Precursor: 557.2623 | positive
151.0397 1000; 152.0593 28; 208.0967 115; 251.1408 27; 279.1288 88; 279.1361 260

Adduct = [2M+H]+
Formula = C14H18N2O4
Fragments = 208.0967 C11H14NO3+; 151.0397 C8H7O3+
Groups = amide; lactam; phenol; methoxy; benzene ring
Smiles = COc1ccc(O)cc1C(=O)N1CCCNC(=O)C1C
Instrument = Bruker timsTOF Pro 2
Collision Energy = 40 eV
Ccs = 226.5
